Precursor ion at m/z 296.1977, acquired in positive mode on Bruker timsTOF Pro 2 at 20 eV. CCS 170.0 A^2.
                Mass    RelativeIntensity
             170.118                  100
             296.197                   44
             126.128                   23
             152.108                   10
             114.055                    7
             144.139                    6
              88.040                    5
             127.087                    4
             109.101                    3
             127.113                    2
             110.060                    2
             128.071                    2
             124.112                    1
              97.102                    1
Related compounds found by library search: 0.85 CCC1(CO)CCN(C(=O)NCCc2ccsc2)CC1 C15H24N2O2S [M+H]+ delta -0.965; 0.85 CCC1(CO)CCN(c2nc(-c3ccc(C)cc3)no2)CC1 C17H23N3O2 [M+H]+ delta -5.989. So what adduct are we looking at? [M+H]+. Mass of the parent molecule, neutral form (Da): 295.1896. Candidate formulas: C13H30NO4P (-2.8 ppm), C15H25N3O3 (+2.8 ppm), C13H27F2N3S (+3.6 ppm), C10H23F2N7O (-9.5 ppm); 14 CHNOPSFCl formulas within 10 ppm. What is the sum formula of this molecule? C15H25N3O3. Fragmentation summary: 170.118 C9H16NO2+; 152.108 C9H14NO+; 126.128 C8H16N+. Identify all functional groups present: alcohol; urea; piperidine. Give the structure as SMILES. CCc1onc(C)c1NC(=O)N1CCCC(CC)(CO)C1.
